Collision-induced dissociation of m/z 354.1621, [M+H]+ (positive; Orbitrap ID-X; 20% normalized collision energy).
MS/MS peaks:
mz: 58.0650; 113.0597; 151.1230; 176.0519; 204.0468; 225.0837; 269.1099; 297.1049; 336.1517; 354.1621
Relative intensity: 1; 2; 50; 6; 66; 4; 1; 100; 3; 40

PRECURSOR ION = C17H22F2N3O3+
NEUTRAL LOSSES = H2O (water) to 336.1517
FORMULA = C17H21F2N3O3
RDBE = 8
SMILES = O=C(NC1CC1)C1CCCN(C(=O)c2cccc(OCC(F)F)n2)C1
